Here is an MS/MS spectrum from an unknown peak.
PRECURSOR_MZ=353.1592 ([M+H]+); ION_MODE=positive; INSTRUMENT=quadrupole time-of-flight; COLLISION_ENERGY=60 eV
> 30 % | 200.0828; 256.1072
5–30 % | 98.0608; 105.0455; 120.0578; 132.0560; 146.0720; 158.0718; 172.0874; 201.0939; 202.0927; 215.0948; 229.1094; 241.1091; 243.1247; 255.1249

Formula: C17H19F3N4O
Rdbe: 9
Groups: aniline nitrogen; pyridine; piperidine; pyrimidine; trifluoromethyl
Smiles: CCc1cc(=O)[nH]c(-c2ccc(N3CCCC(C(F)(F)F)C3)nc2)n1
